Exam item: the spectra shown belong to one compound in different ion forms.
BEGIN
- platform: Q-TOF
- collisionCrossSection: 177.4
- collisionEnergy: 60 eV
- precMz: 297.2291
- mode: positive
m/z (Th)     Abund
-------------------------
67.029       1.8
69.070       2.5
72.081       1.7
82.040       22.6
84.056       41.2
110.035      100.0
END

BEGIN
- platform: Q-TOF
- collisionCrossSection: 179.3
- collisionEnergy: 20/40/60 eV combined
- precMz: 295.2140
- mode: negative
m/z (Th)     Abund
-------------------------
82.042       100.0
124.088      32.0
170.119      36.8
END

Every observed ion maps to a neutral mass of 296.2218 from 297.2291 as [M+H]+, 296.2213 from 295.2140 as [M-H]-.
formula: C15H28N4O2
fragments: from the [M-H]- precursor, 170.119 C9H16NO2-, 124.088 C6H10N3-, 82.042 C3H4N3-
name: 3-(2-hydroxy-2-propylpentyl)-1-[1-(propan-2-yl)-1H-pyrazol-5-yl]urea
smiles: CCCC(O)(CCC)CNC(=O)Nc1ccnn1C(C)C
